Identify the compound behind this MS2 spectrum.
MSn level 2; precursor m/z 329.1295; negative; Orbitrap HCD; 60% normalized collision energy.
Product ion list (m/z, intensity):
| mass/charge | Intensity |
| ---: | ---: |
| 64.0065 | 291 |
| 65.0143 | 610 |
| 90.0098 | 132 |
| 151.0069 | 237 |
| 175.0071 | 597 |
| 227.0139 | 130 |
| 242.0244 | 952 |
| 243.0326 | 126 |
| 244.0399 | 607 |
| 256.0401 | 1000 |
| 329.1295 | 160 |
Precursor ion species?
[M-H]-
What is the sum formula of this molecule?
C16H19ClN6
Inferred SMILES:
CN(C)CCCNc1ncnc2c1cnn2-c1ccc(Cl)cc1
